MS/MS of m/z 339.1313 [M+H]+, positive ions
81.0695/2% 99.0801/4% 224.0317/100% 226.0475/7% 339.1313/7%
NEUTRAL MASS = 338.1242
FORMULA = C17H17F3N2O2
SMILES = O=C(NCC1CCCOC1)c1cnc2ccccc2c1C(F)(F)F
INSTRUMENT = Orbitrap ID-X
COLLISION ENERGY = NCE 30%
